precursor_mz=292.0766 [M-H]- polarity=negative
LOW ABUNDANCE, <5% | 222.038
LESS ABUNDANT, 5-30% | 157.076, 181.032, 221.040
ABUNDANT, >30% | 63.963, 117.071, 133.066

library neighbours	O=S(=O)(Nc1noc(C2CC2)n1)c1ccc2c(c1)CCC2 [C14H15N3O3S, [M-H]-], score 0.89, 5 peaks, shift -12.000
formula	C13H15N3O3S
rdbe	8
smiles	CCc1nc(NS(=O)(=O)c2ccc3c(c2)CCC3)no1
instrument	Bruker timsTOF Pro 2
collision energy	60 eV
ccs	171.4
